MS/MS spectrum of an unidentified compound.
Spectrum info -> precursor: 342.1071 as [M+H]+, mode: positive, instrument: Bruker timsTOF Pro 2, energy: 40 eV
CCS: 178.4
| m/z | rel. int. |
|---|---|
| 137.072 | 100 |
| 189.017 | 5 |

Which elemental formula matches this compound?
C15H14F3N3O3
Write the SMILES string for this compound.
O=C(NCc1cc2n(n1)CCCO2)c1cccc(OC(F)(F)F)c1
Exam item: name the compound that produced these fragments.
N-({5H,6H,7H-pyrazolo[3,2-b][1,3]oxazin-2-yl}methyl)-3-(trifluoromethoxy)benzamide
